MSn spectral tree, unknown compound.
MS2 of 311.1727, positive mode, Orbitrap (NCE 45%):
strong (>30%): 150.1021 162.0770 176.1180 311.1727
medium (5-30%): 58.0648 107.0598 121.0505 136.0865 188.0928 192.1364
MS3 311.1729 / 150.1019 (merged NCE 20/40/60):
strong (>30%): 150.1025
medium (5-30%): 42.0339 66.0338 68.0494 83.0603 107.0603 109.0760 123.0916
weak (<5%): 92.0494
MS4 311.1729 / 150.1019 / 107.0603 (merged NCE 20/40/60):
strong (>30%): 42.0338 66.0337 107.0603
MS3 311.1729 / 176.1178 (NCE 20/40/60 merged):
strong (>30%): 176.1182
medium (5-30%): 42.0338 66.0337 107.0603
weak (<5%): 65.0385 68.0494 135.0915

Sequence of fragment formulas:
C15H19N8+, minus C7H7N5 gives C8H12N3+, minus C2H5N gives C6H7N2+
C15H19N8+, minus C5H5N5 gives C10H14N3+
ADDUCT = [M+H]+
FORMULA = C15H18N8
SMILES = Cc1cc(N2CCN(c3ccc4nncn4n3)CC2)nc(C)n1
